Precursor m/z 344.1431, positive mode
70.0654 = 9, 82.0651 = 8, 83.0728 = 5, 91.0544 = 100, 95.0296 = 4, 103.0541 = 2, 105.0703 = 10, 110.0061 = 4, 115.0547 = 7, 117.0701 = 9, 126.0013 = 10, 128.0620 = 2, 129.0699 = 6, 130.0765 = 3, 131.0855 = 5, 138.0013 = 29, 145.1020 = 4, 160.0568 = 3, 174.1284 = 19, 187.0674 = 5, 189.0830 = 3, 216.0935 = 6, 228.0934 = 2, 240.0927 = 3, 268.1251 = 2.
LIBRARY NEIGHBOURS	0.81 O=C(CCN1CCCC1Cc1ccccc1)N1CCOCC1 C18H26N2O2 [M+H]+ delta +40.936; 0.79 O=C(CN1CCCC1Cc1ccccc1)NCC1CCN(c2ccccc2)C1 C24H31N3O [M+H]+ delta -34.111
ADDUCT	[M+H]+
CANDIDATE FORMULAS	C18H21N3O2S (+1.1 ppm), C13H21F4N3OS (+4.9 ppm), C16H20F3N3S (+8.2 ppm); 58 CHNOPSFCl formulas within 10 ppm
FORMULA	C18H21N3O2S
DIAGNOSTIC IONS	91.0544 = benzyl/tropylium, 70.0654 = pyrrolinium (proline/pyrrolidine immonium)
SMILES	NC(=O)c1ccsc1NC(=O)CN1CCCC1Cc1ccccc1
NAME	2-[2-(2-benzylpyrrolidin-1-yl)acetamido]thiophene-3-carboxamide
INSTRUMENT	Bruker timsTOF Pro 2
COLLISION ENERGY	60 eV
CCS	180.0
